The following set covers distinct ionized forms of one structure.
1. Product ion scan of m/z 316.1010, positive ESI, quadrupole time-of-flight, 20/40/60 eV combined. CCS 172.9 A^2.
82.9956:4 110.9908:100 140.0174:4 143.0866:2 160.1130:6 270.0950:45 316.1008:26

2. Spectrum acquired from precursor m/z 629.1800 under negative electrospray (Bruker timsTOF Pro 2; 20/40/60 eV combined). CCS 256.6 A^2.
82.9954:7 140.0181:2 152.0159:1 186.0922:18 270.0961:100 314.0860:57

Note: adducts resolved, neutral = 315.0937 from 316.1010 as [M+H]+, 315.0936 from 629.1800 as [2M-H]-.
- Proposed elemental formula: C17H17NO3S
- Assigned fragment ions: from the [M+H]+ precursor, 270.0950 C16H16NOS+; 160.1130 C11H14N+; 140.0174 C6H6NOS+; 110.9908 C5H3OS+; 82.9956 C4H3S+
- Proposed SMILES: O=C(O)C1(c2ccccc2)CCN(C(=O)c2cccs2)CC1
- Structure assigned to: 4-phenyl-1-(thiophene-2-carbonyl)piperidine-4-carboxylic acid
